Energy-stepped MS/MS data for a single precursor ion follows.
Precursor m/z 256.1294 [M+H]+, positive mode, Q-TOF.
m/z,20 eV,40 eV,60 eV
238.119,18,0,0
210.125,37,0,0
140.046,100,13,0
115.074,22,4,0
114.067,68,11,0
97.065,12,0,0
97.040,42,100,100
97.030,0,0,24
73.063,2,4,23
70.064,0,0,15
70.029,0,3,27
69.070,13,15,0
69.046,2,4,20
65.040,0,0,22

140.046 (C5H6N3O2+) dominates at low energy and 97.040 (C4H5N2O+) at high energy.
Fragments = 238.119 C11H16N3O3+; 210.125 C10H16N3O2+; 140.046 C5H6N3O2+; 115.074 C6H11O2+; 114.067 C4H8N3O+; 97.065 C6H9O+; 97.040 C4H5N2O+; 97.030 C5H5O2+
Formula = C11H17N3O4
Smiles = CCC(CC)(C(=O)O)C(=O)NC(C)c1ncon1
